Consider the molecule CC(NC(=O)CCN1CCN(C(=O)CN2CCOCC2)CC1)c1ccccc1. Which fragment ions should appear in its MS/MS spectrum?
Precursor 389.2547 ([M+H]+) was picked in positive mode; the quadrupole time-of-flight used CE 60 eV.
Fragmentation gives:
+++, >30%	98.0604, 100.0760
++, 5-30%	70.0655
+, <5%	72.0810, 105.0700
